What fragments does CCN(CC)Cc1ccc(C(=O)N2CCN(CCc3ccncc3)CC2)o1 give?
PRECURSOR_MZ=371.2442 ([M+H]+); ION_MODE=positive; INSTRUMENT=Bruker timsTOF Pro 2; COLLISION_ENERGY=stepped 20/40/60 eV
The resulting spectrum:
**DOMINANT (over 30%)** 278.188 [C15H24N3O2+]; 97.077 [C5H9N2+]; 207.114 [C11H15N2O2+]; 298.156 [C17H20N3O2+]; 371.244 [C21H31N4O2+]; 177.103 [C10H13N2O+]; 188.119 [C11H14N3+]
**INTERMEDIATE (5 to 30%)** 205.098 [C11H13N2O2+]; 81.034 [C5H5O+]; 95.050; 86.097 [C5H12N+]; 98.085 [C5H10N2+]
Collision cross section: 181.6
